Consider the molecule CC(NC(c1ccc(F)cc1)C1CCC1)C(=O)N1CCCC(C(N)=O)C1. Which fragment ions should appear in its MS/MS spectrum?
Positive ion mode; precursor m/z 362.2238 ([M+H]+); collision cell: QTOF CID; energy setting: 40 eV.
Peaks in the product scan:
Abundant | 109.045, 129.103
Less abundant | 112.076, 163.092
Low abundance | 84.081
